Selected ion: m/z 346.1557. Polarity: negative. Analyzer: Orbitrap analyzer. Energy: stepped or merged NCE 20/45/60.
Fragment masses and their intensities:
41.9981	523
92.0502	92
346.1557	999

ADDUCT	[M-H]-
NEUTRAL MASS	347.1634
FORMULA	C21H21N3O2
FRAGMENTS	92.0502 C6H6N-; 41.9981 CNO-
SMILES	Cc1ccc(C(=O)NCCCNC(=O)c2cccc3ccccc23)cn1
NAME	6-methyl-N-{3-[(naphthalen-1-ylcarbonyl)amino]propyl}pyridine-3-carboxamide
